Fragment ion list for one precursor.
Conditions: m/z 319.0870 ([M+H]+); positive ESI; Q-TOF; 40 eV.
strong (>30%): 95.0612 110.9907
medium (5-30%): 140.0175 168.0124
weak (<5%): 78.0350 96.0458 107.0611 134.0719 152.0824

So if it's [M+H]+, the molecule itself is 319.0870 - 1.0073 = 318.0797 Da.
Filtering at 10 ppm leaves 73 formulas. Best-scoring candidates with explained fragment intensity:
C9H9F3N8O2 -1.0 ppm, 100%
C14H11F5N2O +1.8 ppm, 100%
C8H13F3N4O6 +3.2 ppm, 100%
C14H14N4O3S +3.3 ppm, 100%
C10H14N4O8 -4.5 ppm, 100%
Fragments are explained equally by C14H14N4O3S and C10H14N4O8; identified formula C14H14N4O3S (+3.3 ppm, RDBE 10).
Proposed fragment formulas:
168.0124 C7H6NO2S+, loss of C7H9N3O
140.0175 C6H6NOS+, loss of C8H9N3O2
110.9907 C5H3OS+, loss of C9H12N4O2
95.0612 C5H7N2+, loss of C9H8N2O3S
Candidate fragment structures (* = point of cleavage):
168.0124 *C(=O)CNC(=O)c1cccs1
140.0175 *CNC(=O)c1cccs1
110.9907 *C(=O)c1cccs1
95.0612 *Nc1ccncc1
Best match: O=C(CNC(=O)c1cccs1)NCC(=O)Nc1ccncc1 [C14H14N4O3S]
